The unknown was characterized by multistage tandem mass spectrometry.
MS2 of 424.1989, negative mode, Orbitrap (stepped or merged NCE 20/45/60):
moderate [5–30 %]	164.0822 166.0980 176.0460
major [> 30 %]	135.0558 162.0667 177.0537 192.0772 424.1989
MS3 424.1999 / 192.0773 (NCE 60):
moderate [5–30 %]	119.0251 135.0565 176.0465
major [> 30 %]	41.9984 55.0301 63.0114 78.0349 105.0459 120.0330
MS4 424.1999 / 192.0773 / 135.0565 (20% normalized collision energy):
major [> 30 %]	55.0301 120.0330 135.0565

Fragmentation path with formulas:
C22H26N5O4-, minus C13H16N2O2 gives C9H10N3O2-, minus C2H3NO gives C7H7N2O-
Adduct: [M-H]-
Formula: C22H27N5O4
Smiles: Cn1c(=O)c2cc(C(=O)Nc3ccc(CCN4CCOCC4)cc3)n(C)c2n(C)c1=O
